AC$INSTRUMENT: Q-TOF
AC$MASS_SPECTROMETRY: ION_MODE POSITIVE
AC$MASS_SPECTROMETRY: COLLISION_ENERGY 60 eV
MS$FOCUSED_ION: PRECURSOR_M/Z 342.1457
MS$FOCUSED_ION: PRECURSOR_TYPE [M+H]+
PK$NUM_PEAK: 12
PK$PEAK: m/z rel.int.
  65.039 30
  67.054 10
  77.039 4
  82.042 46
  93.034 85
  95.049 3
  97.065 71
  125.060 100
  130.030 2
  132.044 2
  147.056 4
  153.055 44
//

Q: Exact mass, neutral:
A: 341.1376
Q: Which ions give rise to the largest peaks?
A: 125.060 C7H9O2+; 97.065 C6H9O+; 93.034 C6H5O+
Q: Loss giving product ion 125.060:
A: C11H11N3O2
Q: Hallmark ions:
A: 77.039 = phenyl
Q: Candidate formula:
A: C18H19N3O4
Q: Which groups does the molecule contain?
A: ester; methoxy; tertiary amine; benzene ring; furan; pyrimidine
Q: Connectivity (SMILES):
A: c12ccccc1c(=O)[nH]c(CN(C)Cc1cc(C)c(C(=O)OC)o1)n2
